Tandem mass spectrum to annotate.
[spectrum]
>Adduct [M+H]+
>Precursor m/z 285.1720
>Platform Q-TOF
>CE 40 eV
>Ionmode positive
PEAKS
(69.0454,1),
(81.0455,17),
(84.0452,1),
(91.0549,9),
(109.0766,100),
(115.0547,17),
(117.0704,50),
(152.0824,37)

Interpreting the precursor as [M+H]+ gives M = 285.1720 - 1.0073, i.e. 284.1647 Da.
Within 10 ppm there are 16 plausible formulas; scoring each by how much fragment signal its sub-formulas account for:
C13H21FN4O2 -0.5 ppm, 92%
C16H20N4O +3.6 ppm, 99%
C13H24N4OS -8.3 ppm, 92%
C9H17FN10 +9.0 ppm, 83%
The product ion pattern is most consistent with C16H20N4O (mass error +3.6 ppm, RDBE 9).
Top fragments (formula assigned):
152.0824 C7H10N3O+, loss of C9H11N
117.0704 C9H9+, loss of C7H12N4O
115.0547 C9H7+, loss of C7H14N4O
109.0766 C6H9N2+, loss of C10H12N2O
81.0455 C4H5N2+, loss of C12H16N2O
Fragment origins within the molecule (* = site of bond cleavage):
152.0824 *C(=O)NCCCn1cccn1
117.0704 *CCC(*)c1ccccc1
115.0547 *CCC(*)c1ccccc1
109.0766 *CCCn1cccn1
Note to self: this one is n1cccn1CCCNC(=O)N1CCC1c1ccccc1, C16H20N4O.
